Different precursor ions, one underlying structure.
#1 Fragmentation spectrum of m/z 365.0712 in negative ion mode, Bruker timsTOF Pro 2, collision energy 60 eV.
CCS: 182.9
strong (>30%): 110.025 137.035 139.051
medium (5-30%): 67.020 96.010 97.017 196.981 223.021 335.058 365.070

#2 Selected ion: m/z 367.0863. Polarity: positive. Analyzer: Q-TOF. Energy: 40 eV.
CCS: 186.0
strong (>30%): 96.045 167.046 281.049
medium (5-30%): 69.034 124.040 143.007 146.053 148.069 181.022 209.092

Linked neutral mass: 366.0785 from 365.0712 as [M-H]-; 366.0790 from 367.0863 as [M+H]+
- Which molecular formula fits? C17H16ClFN2O4
- Peak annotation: from the [M-H]- precursor, 335.058 C16H13ClFN2O3-; 196.981 C9H3ClFO2-; 139.051 C6H7N2O2-; 137.035 C6H5N2O2-; 110.025 C5H4NO2-
- Report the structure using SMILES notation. O=C1NC(=O)C2CN(C(=O)C3CCOC3c3ccc(Cl)c(F)c3)CC12
